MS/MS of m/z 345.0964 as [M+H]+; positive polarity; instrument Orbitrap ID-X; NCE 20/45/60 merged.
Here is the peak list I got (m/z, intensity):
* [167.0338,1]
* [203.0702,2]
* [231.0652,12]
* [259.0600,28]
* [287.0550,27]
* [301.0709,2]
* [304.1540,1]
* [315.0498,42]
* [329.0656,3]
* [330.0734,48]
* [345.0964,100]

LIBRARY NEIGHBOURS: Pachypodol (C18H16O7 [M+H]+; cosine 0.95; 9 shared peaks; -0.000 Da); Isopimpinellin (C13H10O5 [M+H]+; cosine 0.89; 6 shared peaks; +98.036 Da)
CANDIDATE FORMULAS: C18H16O7 (-1.4 ppm), C15H8N10O (+2.5 ppm), C11H13FN6O6 (+3.1 ppm), C7H17F5N6S2 (+4.3 ppm); 52 CHNOPSFCl formulas within 5 ppm
FORMULA: C18H16O7
NP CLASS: Shikimates and Phenylpropanoids; Flavonoids; Flavonols
NAME: Ayanin
SMILES: COc1cc(O)c2c(=O)c(OC)c(-c3ccc(OC)c(O)c3)oc2c1
